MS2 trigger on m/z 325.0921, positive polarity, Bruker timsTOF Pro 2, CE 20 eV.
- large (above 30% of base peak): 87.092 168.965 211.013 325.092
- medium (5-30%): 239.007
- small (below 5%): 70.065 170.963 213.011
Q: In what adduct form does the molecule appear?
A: [M+H]+
Q: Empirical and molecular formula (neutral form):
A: C15H21BrN2O
Q: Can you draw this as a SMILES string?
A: C(c1ccccc1Br)C(CC)C(=O)N1CCC(N)C1
